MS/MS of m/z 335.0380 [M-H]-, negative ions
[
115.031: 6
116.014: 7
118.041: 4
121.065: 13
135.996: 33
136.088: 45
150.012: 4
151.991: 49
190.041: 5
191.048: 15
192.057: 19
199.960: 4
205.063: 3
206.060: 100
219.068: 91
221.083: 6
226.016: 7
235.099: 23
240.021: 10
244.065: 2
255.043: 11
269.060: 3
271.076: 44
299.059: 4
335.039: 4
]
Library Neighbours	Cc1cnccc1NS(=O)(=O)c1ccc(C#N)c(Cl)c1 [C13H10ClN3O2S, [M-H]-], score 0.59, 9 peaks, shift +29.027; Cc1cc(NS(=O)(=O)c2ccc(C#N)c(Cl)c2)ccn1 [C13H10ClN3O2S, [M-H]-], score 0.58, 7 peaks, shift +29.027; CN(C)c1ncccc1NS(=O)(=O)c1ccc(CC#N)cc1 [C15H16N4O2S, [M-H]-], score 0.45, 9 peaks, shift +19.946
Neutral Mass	336.0448
Formula	C14H13ClN4O2S
Smiles	O=S(=O)(Nc1cccnc1N(C)C)c1ccc(C#N)cc1Cl
Name	2-chloro-4-cyano-N-[2-(dimethylamino)pyridin-3-yl]benzene-1-sulfonamide
Instrument	Bruker timsTOF Pro 2
Collision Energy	40 eV
Ccs	169.7
